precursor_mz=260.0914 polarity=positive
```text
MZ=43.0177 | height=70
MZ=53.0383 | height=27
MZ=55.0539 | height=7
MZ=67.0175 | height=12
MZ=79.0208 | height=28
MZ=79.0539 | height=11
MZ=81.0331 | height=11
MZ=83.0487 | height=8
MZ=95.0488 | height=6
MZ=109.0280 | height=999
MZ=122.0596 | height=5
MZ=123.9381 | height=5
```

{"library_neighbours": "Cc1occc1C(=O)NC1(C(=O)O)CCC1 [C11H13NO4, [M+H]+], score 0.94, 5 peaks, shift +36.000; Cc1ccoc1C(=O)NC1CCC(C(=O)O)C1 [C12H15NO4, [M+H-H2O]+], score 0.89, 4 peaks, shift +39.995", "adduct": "[M+H]+", "candidate_formulas": "C14H13NO4 (-1.3 ppm), C8H14N5O3P (+2.7 ppm), C9H13F4NO3 (+3.7 ppm), C7H19ClN3O3P (-4.4 ppm), C9H16F3NO2S (-4.9 ppm); 11 CHNOPSFCl formulas within 5 ppm", "formula": "C14H13NO4", "fragments": "109.0280 C6H5O2+", "smiles": "Cc1cc(NC(=O)c2ccoc2C)ccc1C(=O)O", "name": "2-methyl-4-(2-methylfuran-3-amido)benzoic acid", "instrument": "Orbitrap ID-X", "collision_energy": "NCE 60%"}
